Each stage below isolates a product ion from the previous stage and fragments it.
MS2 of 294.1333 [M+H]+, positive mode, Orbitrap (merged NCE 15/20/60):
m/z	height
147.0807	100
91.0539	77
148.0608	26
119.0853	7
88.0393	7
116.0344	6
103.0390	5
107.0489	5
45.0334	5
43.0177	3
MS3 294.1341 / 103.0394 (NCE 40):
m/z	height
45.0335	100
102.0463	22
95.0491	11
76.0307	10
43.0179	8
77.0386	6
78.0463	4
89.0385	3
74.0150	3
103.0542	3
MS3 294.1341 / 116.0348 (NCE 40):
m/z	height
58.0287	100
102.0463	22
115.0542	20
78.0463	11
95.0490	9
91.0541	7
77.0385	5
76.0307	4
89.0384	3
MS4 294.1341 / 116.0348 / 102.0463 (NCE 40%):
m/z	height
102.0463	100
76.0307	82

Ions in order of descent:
C15H20NO5+, minus C11H13NO2 gives C4H7O3+
C15H20NO5+, minus C11H14O2 gives C4H6NO3+
FORMULA: C15H19NO5
SMILES: COC(=O)COCC(=O)NC1CC(C)Oc2ccccc21
